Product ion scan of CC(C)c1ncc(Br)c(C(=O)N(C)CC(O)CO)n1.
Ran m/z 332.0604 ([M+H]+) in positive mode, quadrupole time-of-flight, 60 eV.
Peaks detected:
- tall (above 30% of base peak): 129.929,156.940 [C4H2BrN2+]
- medium (5-30%): 198.987 [C7H8BrN2+]
- short (below 5%): 119.060 [C7H7N2+],184.971 [C6H6BrN2+],185.980 [C6H7BrN2+],201.003 [C7H10BrN2+]
Ion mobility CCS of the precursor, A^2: 163.2
